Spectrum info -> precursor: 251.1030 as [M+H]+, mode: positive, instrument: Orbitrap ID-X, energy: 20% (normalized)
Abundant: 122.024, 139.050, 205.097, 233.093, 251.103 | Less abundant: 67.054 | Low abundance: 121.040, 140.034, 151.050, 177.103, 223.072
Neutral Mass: 250.0954
Formula: C12H14N2O4
Fragments: 233.093 C12H13N2O3+, 205.097 C11H13N2O2+, 139.050 C6H7N2O2+, 122.024 C6H4NO2+, 67.054 C5H7+
Neutral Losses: H2O (water) to 233.093; CH2O2 (formic acid (or H2O + CO)) to 205.097
Name: 1-{[(2-oxo-1,2-dihydropyridin-4-yl)formamido]methyl}cyclobutane-1-carboxylic acid
Smiles: O=C(NCC1(C(=O)O)CCC1)c1cc[nH]c(=O)c1
